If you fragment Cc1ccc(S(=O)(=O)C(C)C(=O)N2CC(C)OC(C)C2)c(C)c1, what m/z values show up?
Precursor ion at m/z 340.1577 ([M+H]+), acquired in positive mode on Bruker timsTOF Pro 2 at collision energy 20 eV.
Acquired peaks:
["98.097","13" [C6H12N+] "114.092","5" [C6H12NO+] "116.107","26" [C6H14NO+] "133.066","5" "142.124","6" [C8H16NO+] "153.037","9" [C8H9OS+] "153.115","4" [C9H15NO+] "169.032","7" [C8H9O2S+] "171.126","14" [C9H17NO2+] "282.116","8" [C14H20NO3S+] "322.148","7" [C17H24NO3S+] "340.158","100" [C17H26NO4S+]]
